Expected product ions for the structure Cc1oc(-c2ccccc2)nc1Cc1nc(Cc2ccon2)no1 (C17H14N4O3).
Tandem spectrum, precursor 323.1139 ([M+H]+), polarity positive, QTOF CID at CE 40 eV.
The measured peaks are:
{"ions": [[172.076, 100, "C11H10NO+"], [104.050, 94], [105.034, 8], [200.071, 8], [77.039, 4, "C6H5+"], [69.034, 3], [124.051, 3, "C5H6N3O+"], [95.037, 3]]}
CCS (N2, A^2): 170.2
